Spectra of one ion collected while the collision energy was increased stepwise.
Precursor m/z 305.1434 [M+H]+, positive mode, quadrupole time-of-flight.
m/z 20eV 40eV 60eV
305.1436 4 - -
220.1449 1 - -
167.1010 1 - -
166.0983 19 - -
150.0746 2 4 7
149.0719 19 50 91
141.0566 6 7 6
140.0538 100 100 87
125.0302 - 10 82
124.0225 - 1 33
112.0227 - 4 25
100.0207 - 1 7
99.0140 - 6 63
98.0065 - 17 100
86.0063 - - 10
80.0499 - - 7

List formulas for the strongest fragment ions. 166.0983 C8H12N3O+; 149.0719 C8H9N2O+; 140.0538 C7H10NS+; 125.0302 C6H7NS+; 124.0225 C6H6NS+; 112.0227 C5H6NS+; 86.0063 C3H4NS+. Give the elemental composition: C15H20N4OS. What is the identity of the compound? 5-cyclopropyl-1-methyl-N-[2-(1,3-thiazol-2-yl)butan-2-yl]-1H-pyrazole-3-carboxamide. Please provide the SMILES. CCC(C)(NC(=O)c1cc(C2CC2)n(C)n1)c1nccs1.
